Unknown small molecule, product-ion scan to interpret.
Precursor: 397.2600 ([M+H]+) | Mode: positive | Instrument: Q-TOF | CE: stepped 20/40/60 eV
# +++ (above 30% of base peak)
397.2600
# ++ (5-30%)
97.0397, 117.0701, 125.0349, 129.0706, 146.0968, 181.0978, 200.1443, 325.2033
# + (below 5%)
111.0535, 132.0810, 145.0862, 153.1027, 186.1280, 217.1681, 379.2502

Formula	C23H32N4O2
Smiles	CC(C)Cn1[nH]c(CC(=O)NCC2c3ccccc3CCN2CC2CC2)cc1=O
